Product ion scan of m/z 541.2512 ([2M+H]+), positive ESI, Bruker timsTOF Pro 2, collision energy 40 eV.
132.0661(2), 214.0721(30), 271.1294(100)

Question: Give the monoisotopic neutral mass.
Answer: 270.1216
Question: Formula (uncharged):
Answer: C12H18N2O5
Question: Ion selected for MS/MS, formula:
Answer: C24H37N4O10+
Question: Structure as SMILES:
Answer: CCN1CC(C(=O)N2CCOC(C(=O)O)C2)CC1=O
Question: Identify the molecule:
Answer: 4-(1-ethyl-5-oxopyrrolidine-3-carbonyl)morpholine-2-carboxylic acid
